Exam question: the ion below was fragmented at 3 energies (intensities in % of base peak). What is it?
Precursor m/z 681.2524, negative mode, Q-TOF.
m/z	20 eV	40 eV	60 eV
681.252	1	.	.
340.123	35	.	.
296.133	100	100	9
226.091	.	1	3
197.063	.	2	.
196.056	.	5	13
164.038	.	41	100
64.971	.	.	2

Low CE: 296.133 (C15H22NO3S-) most intense. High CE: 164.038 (C5H10NO3S-) most intense.
Q: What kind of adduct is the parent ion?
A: [2M-H]-
Q: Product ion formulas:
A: 340.123 C16H22NO5S-, 296.133 C15H22NO3S-, 196.056 C10H12O2S-, 164.038 C5H10NO3S-
Q: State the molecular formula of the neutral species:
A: C16H23NO5S
Q: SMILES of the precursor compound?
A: C1CC(N(C)S(=O)(=O)c2c(C)cc(C)c(CC(=O)O)c2C)CO1
